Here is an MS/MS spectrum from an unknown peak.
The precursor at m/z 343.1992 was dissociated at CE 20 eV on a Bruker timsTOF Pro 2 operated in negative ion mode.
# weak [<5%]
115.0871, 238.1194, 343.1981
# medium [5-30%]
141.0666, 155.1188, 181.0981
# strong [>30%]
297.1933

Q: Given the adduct [M+HCOO]-, what is the neutral mass? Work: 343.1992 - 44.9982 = 298.2010 Da.
Mass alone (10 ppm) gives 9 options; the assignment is C14H26N4O3, error +1.7 ppm, RDBE 4.
Product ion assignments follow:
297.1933 C14H25N4O3-, loss of formic acid from the adduct (CH2O2)
181.0981 C9H13N2O2-, loss of C6H14N2O3
155.1188 C8H15N2O-, loss of C7H12N2O4
141.0666 C6H9N2O2-, loss of C9H18N2O3
115.0871 C5H11N2O-, loss of C10H16N2O4
Substructures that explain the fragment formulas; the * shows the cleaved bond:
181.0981 *C(=O)NCC(=O)NC1CCCCC1
155.1188 *NCC(=O)NC1CCCCC1
141.0666 *C(=O)NCC(=O)NC(C)C
115.0871 *NCC(=O)NC(C)C
These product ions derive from CC(C)NC(=O)CNC(=O)NCC(=O)NC1CCCCC1, molecular formula C14H26N4O3.
